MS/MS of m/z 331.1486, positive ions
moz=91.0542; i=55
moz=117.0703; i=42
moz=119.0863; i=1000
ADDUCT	[M+H]+
FORMULA	C18H22N2O2S
FRAGMENTS	119.0863 C9H11+, 117.0703 C9H9+, 91.0542 C7H7+
SMILES	Cc1ccc(CNc2cccc(S(=O)(=O)NC3CC3)c2)cc1C
INSTRUMENT	Bruker timsTOF Pro 2
COLLISION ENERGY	40 eV
CCS	200.4
